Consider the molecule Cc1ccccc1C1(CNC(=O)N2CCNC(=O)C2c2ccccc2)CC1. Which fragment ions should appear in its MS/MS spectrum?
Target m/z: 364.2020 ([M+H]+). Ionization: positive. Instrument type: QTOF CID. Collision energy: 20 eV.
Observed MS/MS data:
203.0821	100	C11H11N2O2+
149.1077	66	C9H13N2+
220.1085	39	C11H14N3O2+
364.2023	37	C22H26N3O2+
145.1017	30	C11H13+
336.2079	28	C21H26N3O+
185.0717	26	C11H9N2O+
175.0870	22	C10H11N2O+
231.1504	13	C14H19N2O+
162.1282	11	C11H16N+
117.0705	8	C9H9+
192.1136	8	C10H14N3O+
106.0658	5	C7H8N+
177.1029	5	C10H13N2O+
99.0562	3	C4H7N2O+
250.1594	2
